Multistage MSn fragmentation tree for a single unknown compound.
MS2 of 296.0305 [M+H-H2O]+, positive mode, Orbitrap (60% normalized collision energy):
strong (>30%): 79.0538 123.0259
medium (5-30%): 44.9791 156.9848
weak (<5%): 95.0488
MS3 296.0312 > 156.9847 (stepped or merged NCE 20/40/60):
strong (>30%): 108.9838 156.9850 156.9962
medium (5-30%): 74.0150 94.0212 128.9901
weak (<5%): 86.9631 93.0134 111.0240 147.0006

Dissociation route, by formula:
C14H12ClFNOS+ -(C7H9NS)-> C7H3ClFO+
FORMULA	C14H13ClFNO2S
SMILES	O=C(NCCC(O)c1cccs1)c1c(F)cccc1Cl
